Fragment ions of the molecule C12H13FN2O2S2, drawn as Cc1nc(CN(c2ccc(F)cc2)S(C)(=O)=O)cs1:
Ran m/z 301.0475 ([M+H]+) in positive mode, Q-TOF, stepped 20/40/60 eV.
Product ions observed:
strong (>30%): 112.0219
medium (5-30%): 70.9950 222.0624 301.0483
weak (<5%): 221.0548
CCS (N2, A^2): 161.8
